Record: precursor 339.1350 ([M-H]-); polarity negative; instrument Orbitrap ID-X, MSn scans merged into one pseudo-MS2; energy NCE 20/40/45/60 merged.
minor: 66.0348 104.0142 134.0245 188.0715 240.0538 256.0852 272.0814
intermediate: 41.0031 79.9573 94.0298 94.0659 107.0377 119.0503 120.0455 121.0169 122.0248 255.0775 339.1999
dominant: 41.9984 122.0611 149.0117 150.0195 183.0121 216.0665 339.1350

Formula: C19H20N2O4
Fragments: 216.0665 C12H10NO3-; 150.0195 C7H4NO3-; 149.0117 C7H3NO3-; 122.0611 C7H8NO-; 41.9984 CNO-
Groups: amide; benzene ring; pyridine
Smiles: CCc1cc(C(=O)Nc2ccc3c(c2)OC2(CCCC2)O3)cc(=O)[nH]1
